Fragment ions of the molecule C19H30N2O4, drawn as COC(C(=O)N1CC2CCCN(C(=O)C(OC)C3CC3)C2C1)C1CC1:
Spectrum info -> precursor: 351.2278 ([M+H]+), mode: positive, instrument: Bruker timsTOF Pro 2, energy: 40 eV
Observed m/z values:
71.049 [0.045]
81.034 [0.090]
85.065 [1.000]
110.097 [0.068]
113.060 [0.036]
123.092 [0.044]
125.108 [0.089]
153.103 [0.175]
181.097 [0.080]
183.113 [0.039]
205.134 [0.091]
207.149 [0.105]
233.128 [0.044]
265.155 [0.423]
291.207 [0.057]
319.202 [0.178]
CCS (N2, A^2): 183.9
